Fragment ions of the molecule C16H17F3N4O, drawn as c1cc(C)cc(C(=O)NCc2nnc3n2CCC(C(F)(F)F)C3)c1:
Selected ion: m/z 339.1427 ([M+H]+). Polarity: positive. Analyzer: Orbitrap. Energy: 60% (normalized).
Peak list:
**abundant, above 30% of base peak** 119.050 / 109.065 / 91.054
**less abundant, 5-30%** 204.075 / 192.075
**low abundance, below 5%** 172.069 / 65.039
